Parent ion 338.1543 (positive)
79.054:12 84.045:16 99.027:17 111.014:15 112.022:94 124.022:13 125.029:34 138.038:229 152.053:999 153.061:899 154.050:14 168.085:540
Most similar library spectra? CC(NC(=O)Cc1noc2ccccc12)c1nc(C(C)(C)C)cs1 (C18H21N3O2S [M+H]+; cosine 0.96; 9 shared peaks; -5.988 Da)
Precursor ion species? [M+H]+
Molecular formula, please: C16H23N3O3S
Structure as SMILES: CC(NC(=O)CCN1C(=O)CCC1=O)c1nc(C(C)(C)C)cs1
Which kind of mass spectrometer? Bruker timsTOF Pro 2
CE: 60 eV
Collision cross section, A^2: 177.8
